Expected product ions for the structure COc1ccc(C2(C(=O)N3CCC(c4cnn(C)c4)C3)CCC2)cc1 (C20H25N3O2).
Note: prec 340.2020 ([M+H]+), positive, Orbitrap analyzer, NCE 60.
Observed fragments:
[133.0644,100%] "C9H9O+"
[147.0801,58%] "C10H11O+"
[91.0539,31%] "C7H7+"
[135.0800,20%] "C9H11O+"
[121.0644,19%] "C8H9O+"
[135.0914,19%] "C8H11N2+"
[95.0600,9%] "C5H7N2+"
[105.0695,8%] "C8H9+"
[103.0539,7%] "C8H7+"
[94.0648,7%] "C6H8N+"
[161.0958,6%] "C11H13O+"
[284.1758,6%] "C17H22N3O+"
[107.0488,5%] "C7H7O+"
[117.0696,4%] "C9H9+"
[132.0566,4%]
[119.0851,4%] "C9H11+"
